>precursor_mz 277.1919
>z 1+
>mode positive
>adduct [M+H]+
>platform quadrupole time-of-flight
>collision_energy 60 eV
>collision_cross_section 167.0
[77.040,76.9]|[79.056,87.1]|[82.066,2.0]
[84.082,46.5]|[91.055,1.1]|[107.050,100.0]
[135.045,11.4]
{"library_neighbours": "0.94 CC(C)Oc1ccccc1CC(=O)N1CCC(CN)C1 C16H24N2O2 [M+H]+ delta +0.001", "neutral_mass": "276.1838", "candidate_formulas": "C9H24N8S (+0.6 ppm), C13H25FN2O3 (-1.1 ppm), C14H29O3P (-2.9 ppm), C16H24N2O2 (+3.1 ppm); 8 CHNOPSFCl formulas within 10 ppm", "formula": "C16H24N2O2", "precursor_ion": "C16H25N2O2+", "smiles": "N1(C(=O)Cc2ccccc2OC(C)C)CCCC1CN"}
